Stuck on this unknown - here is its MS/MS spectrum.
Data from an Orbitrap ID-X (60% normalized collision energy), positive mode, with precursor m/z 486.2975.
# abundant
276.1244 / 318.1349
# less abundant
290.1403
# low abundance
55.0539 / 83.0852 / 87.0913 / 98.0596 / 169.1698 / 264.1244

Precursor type [M+H]+; M(neutral) = 486.2975 - 1.0073 = 485.2902 Da.
Considering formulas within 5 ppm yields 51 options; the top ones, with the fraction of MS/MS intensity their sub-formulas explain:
C28H35N7O -0.2 ppm, 100%
C24H40FN3O6 +0.2 ppm, 100%
C22H42F3N3O3S +0.7 ppm, 100%
Equal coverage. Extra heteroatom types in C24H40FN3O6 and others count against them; C28H35N7O stands (-0.2 ppm, RDBE 15).
Breaking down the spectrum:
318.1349 C18H16N5O+, loss of C10H20N2
290.1403 C17H16N5+, loss of C11H20N2O
276.1244 C16H14N5+, loss of C12H22N2O
55.0539 C4H7+, loss of C24H29N7O
Final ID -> Cc1ccc(-c2cc3c4nnc(CCC(=O)N5CCN(C6CCCCC6)CC5)n4ccn3n2)cc1C | C28H35N7O
